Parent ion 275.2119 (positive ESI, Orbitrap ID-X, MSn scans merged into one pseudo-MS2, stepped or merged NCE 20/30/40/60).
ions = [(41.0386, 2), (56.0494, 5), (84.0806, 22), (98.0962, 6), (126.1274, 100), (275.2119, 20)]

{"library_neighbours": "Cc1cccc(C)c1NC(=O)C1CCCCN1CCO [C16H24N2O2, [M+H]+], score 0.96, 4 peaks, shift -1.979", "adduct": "[M+H]+", "candidate_formulas": "C17H26N2O (+0.4 ppm), C14H27FN2O2 (-3.8 ppm)", "formula": "C17H26N2O", "diagnostic_ions": "84.0806 = tetrahydropyridinium (piperidine type)", "name": "Ropivacaine", "smiles": "CCCN1CCCCC1C(=O)Nc1c(C)cccc1C"}
